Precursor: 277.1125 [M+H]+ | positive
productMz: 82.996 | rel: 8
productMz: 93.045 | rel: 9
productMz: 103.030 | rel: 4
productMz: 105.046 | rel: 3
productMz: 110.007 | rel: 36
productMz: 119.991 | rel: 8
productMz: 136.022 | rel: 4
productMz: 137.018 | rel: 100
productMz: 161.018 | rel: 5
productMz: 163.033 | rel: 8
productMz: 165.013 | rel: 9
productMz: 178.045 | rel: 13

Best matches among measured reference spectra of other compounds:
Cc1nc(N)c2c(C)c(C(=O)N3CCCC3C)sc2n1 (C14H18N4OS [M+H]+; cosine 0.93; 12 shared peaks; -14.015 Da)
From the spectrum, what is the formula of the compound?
C13H16N4OS
Identify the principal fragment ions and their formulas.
178.045 C8H8N3S+; 163.033 C8H7N2S+; 161.018 C8H5N2S+
What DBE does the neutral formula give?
8
Deduced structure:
Cc1nc(N)c2c(C)c(C(=O)N3CCCC3)sc2n1
MS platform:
Bruker timsTOF Pro 2
Energy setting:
60 eV
Collision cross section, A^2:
166.0
